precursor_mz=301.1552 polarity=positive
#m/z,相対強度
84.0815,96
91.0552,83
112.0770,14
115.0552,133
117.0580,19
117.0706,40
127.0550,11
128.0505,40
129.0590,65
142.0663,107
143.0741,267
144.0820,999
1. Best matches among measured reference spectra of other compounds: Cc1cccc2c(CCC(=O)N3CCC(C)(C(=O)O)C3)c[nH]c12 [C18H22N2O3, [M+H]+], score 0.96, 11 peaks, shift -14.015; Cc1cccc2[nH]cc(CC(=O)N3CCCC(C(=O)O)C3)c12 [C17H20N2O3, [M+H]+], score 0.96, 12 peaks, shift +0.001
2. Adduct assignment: [M+H]+
3. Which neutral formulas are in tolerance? C17H20N2O3 (+1.8 ppm), C15H22F2N2S (+2.5 ppm), C10H25FN4OS2 (+8.5 ppm); 33 CHNOPSFCl formulas within 10 ppm
4. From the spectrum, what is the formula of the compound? C17H20N2O3
5. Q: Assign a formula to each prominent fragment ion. 144.0820 C10H10N+; 143.0741 C10H9N+; 115.0552 C9H7+
6. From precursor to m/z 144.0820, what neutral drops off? C7H11NO3
7. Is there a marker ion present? 84.0815 = tetrahydropyridinium (piperidine type)
8. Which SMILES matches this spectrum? Cc1ccc2c(CC(=O)N3CCCC(C(=O)O)C3)c[nH]c2c1
9. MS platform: Bruker timsTOF Pro 2
10. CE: 60 eV
11. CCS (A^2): 171.5
